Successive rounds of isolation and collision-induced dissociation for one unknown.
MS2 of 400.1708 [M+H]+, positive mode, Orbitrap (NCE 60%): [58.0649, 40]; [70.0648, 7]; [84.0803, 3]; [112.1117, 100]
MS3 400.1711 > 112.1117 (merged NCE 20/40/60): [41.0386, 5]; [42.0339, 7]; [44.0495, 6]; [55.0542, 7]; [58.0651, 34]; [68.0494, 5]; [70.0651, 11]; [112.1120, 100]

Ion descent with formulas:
C18H27FN3O4S+ -(C11H13FN2O4S)-> C7H14N+
Q: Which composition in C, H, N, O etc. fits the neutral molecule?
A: C18H26FN3O4S
Q: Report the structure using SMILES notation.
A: CN1CCCCC1CN1CCN(S(=O)(=O)c2cc(F)cc(C(=O)O)c2)CC1
